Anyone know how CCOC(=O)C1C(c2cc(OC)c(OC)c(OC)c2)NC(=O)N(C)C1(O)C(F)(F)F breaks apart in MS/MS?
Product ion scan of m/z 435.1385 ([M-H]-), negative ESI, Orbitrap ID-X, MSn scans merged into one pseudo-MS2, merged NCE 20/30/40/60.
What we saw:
41.003:7[C2HO-] 41.998:37[CNO-] 43.019:29[C2H3O-] 45.034:17[C2H5O-] 68.995:100[CF3-] 68.998:25[C3HO2-] 73.040:38 113.024:55[C5H5O3-] 126.016:2 136.985:21[C4F3O2-] 169.023:2[C4H4F3N2O2-] 183.026:54 319.094:3[C15H15N2O6-] 365.135:5[C17H21N2O7-] 378.117:2[C16H19F3NO6-]
